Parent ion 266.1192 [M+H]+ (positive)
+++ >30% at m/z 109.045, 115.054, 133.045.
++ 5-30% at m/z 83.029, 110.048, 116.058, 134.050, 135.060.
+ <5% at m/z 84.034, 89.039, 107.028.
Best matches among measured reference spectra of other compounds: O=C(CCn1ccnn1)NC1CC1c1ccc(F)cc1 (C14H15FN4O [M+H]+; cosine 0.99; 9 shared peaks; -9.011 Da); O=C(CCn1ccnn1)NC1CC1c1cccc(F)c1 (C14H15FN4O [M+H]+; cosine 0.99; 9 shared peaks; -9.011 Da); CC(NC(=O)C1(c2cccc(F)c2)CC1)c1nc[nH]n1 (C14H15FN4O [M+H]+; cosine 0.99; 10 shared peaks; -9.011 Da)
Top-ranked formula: C14H16FNO3
What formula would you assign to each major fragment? 135.060 C9H8F+; 133.045 C9H6F+; 115.054 C9H7+; 109.045 C7H6F+; 89.039 C7H5+
What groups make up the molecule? carboxylic acid; amide; benzene ring; aryl fluoride
Elucidated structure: O=C(O)CCCNC(=O)C1(c2ccccc2F)CC1
Instrument: Bruker timsTOF Pro 2
Which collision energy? 60 eV
CCS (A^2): 157.4
